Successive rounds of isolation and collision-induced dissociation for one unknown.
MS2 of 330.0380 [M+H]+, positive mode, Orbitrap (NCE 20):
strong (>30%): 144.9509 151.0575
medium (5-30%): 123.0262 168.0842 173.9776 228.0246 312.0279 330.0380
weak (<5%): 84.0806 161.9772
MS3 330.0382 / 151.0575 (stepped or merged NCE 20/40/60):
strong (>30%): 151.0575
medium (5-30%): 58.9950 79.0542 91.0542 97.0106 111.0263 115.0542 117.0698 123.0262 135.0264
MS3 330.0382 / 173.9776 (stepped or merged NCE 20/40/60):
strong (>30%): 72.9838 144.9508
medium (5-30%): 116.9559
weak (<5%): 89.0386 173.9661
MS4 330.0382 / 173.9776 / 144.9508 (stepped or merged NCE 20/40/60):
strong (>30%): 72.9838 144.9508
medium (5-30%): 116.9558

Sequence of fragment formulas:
C14H17ClNO2S2+, minus C5H6ClNO2S gives C9H11S+
C14H17ClNO2S2+, minus C8H12OS gives C6H5ClNOS+, minus CH3N gives C5H2ClOS+
Identify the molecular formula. C14H16ClNO2S2. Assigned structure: O=C(NCCC(CCO)c1cccs1)c1ccc(Cl)s1.
